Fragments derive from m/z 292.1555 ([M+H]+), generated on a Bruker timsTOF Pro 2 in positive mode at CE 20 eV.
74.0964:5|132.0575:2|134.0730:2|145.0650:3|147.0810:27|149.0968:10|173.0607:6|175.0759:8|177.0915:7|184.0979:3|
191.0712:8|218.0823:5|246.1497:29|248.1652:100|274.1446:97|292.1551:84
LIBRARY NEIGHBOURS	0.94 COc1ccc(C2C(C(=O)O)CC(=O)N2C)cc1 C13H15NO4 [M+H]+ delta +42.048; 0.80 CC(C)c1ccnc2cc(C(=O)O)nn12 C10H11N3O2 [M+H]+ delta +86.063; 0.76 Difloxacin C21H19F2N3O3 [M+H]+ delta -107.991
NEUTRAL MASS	291.1471
FORMULA	C16H21NO4
FRAGMENTS	274.1446 C16H20NO3+, 248.1652 C15H22NO2+, 246.1497 C15H20NO2+, 149.0968 C10H13O+, 147.0810 C10H11O+
SMILES	CCCCN1C(=O)CC(C(=O)O)C1c1ccc(OC)cc1
